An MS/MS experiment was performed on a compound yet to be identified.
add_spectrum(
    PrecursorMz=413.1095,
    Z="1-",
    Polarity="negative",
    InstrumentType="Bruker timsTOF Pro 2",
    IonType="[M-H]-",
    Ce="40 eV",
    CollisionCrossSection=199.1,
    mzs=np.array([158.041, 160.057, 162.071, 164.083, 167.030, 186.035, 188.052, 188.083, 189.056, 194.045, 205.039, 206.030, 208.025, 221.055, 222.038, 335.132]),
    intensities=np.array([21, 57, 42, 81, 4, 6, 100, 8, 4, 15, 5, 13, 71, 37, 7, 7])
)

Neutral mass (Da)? 414.1162. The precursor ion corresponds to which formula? C20H18FN4O3S-. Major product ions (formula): 221.055 C11H10FN2S-, 208.025 C10H7FNOS-, 164.083 C8H10N3O-. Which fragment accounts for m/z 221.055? C11H10FN2S-. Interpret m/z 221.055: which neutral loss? C9H8N2O3. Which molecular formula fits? C20H19FN4O3S. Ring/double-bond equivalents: 13. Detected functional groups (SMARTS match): amide, benzene ring, pyridine, thiazole, aryl fluoride. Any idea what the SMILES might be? Cc1sc(=O)n(CC(=O)Nc2cc(C(=O)N(C)C)ccn2)c1-c1ccc(F)cc1.
